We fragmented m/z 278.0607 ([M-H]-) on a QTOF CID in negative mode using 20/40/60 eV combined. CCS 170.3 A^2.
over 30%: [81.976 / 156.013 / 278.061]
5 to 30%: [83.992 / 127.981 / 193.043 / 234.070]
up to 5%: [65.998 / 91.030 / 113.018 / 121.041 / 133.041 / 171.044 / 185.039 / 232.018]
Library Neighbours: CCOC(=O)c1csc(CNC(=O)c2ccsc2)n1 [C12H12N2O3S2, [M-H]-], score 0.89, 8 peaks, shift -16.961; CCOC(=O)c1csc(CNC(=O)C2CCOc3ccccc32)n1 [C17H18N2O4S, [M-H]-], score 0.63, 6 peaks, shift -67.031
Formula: C12H13N3O3S
Rdbe: 8
Name: ethyl 2-{[(1H-pyrrol-2-yl)formamido]methyl}-1,3-thiazole-4-carboxylate
Smiles: C(=O)(OCC)c1csc(CNC(=O)c2ccc[nH]2)n1
